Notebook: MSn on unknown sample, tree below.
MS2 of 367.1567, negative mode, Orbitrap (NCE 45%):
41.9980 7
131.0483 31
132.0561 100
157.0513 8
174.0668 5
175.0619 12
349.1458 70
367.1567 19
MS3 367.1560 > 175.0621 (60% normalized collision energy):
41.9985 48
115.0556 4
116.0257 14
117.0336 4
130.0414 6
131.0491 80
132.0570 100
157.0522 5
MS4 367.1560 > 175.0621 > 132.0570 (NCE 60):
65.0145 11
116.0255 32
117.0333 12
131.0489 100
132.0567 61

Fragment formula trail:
C23H19N4O- -(C15H12)-> C8H7N4O- -(CHNO)-> C7H6N3-
{"adduct": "[M-H]-", "formula": "C23H20N4O", "smiles": "Cc1nc2nccc(C(=O)N3CCc4ccccc4C3c3ccccc3)c2[nH]1"}
